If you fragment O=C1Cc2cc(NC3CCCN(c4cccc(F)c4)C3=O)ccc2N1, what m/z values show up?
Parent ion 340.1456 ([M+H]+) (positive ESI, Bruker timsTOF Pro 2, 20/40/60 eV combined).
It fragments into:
over 30%: m/z 120.0689 / 148.0636 [C8H8N2O+] / 164.0877 [C10H11FN+] / 201.1025 [C12H13N2O+] / 340.1457 [C19H19FN3O2+]
5 to 30%: m/z 119.0609 [C7H7N2+] / 173.1080 / 229.0974 [C13H13N2O2+]
Collision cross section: 187.8
